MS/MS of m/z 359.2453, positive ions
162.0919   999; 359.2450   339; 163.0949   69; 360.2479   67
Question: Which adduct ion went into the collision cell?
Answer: [M+H]+
Question: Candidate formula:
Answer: C20H30N4O2
Question: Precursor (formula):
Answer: C20H31N4O2+
Question: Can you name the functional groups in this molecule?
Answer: amide, lactam, tertiary amine, benzene ring, piperazine
Question: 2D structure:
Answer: CN(C)Cc1ccccc1C(=O)N1CCN(C2CCCCNC2=O)CC1
Question: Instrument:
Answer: Bruker timsTOF Pro 2
Question: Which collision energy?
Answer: 20 eV
Question: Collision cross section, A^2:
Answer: 185.8
